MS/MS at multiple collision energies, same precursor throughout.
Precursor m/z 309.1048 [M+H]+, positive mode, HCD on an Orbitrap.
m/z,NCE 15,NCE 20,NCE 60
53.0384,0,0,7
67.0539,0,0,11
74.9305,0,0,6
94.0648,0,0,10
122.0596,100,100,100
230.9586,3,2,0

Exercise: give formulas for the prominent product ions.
122.0596 C7H8NO+, 94.0648 C6H8N+
Candidate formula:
C15H14F2N2O3
Translate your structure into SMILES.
Cc1cc(C(=O)NC(C(=O)O)c2cc(F)ccc2F)c(C)[nH]1
